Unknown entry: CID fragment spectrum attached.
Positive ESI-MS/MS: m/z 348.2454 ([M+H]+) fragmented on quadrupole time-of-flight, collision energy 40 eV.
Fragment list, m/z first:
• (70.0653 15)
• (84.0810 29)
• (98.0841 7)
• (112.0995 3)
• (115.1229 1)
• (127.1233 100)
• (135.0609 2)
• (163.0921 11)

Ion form [M+H]+; neutral M computed as 348.2454 - 1.0073 = 347.2381.
Q: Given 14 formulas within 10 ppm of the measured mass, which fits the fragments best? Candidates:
C20H30FN3O +2.4 ppm, 100%
C12H29N9O3 -3.5 ppm, 92%
C23H29N3 +5.7 ppm, 92%
A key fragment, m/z 163.0921, matches C11H12F+ derived from C20H30FN3O and has no counterpart in C23H29N3.
Given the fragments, C20H30FN3O is the most plausible formula (+2.4 ppm; RDBE 7).
Working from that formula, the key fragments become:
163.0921 C11H12F+, loss of C9H19N3O
127.1233 C7H15N2+, loss of C13H16FNO
112.0995 C6H12N2+, loss of C14H19FNO
98.0841 C5H10N2+, loss of C15H21FNO
84.0810 C5H10N+, loss of C15H21FN2O
70.0653 C4H8N+, loss of C16H23FN2O
The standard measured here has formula C20H30FN3O and structure CCN1CCN(CCC(=O)NC2c3cccc(F)c3CCC2C)CC1.
